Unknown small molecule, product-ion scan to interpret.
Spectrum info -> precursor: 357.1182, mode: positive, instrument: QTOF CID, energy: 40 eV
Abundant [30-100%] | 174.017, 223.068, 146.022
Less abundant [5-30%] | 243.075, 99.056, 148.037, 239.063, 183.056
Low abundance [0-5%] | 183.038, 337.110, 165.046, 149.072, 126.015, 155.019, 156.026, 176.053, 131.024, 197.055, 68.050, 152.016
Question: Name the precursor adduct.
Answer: [M+H]+
Question: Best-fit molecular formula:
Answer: C15H15F3N4O3
Question: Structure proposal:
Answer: C(F)(F)(F)c1cnccc1C(=O)N1CC(O)C(Oc2cnn(C)c2)C1
